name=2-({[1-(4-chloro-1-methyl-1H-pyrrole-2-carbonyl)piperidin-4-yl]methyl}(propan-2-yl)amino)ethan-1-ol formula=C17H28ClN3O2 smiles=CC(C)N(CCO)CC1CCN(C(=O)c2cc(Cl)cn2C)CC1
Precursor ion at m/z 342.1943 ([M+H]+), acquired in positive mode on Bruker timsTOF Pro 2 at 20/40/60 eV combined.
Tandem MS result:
strong [over 30%]	142.006,342.195
medium [5 to 30%]	114.011,239.095
weak [up to 5%]	78.035,87.000
